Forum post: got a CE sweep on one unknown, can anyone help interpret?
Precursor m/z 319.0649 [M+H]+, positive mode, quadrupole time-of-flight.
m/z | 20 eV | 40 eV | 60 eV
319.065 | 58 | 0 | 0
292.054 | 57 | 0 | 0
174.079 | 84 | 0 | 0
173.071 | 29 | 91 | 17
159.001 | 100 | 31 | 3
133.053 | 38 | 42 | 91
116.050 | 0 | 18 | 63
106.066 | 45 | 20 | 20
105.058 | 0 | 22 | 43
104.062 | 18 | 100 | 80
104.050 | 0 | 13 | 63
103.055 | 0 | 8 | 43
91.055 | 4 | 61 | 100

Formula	C16H12ClFN2O2
Smiles	N#CCc1ccc(NC(=O)COc2ccc(F)cc2Cl)cc1
